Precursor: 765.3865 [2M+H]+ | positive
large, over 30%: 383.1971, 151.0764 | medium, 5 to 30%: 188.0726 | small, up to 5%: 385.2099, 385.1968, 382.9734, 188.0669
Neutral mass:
382.1893
Which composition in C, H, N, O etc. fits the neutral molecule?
C22H26N2O4
Connectivity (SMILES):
CCN(Cc1ccc(OC)c(OC)c1)C(=O)c1ccc2c(c1)CCCC(=O)N2
Instrument:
Bruker timsTOF Pro 2
Energy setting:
stepped 20/40/60 eV
CCS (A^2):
274.1
